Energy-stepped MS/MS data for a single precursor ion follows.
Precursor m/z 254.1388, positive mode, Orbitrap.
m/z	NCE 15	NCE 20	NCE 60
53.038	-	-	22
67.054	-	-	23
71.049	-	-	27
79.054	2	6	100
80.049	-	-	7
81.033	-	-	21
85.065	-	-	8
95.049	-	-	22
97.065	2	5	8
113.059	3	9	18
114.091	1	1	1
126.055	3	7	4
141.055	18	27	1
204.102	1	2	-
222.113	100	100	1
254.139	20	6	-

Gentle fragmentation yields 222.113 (C12H16NO3+) as the main ion, while stronger fragmentation makes 79.054 (C6H7+) the main ion.
Adduct	[M+H]+
Fragments	222.113 C12H16NO3+; 141.055 C7H9O3+; 113.059 C6H9O2+; 95.049 C6H7O+; 81.033 C5H5O+; 79.054 C6H7+; 71.049 C4H7O+; 67.054 C5H7+
Formula	C13H19NO4
Smiles	COC(=O)C1CCC1C(=O)NC1CC2CCC1O2
